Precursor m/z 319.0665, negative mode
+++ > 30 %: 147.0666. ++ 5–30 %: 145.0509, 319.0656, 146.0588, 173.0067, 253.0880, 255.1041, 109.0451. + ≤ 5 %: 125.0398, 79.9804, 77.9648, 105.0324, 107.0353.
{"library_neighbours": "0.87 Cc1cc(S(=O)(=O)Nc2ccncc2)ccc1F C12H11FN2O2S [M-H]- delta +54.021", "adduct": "[M-H]-", "formula": "C14H13FN4O2S", "rdbe": "10", "smiles": "Cc1nc2c(NS(=O)(=O)c3ccc(F)c(C)c3)cccn2n1", "name": "4-FLUORO-3-METHYL-N-{2-METHYL-[1,2,4]TRIAZOLO[1,5-A]PYRIDIN-8-YL}BENZENE-1-SULFONAMIDE", "instrument": "Orbitrap ID-X", "collision_energy": "45% (normalized)"}
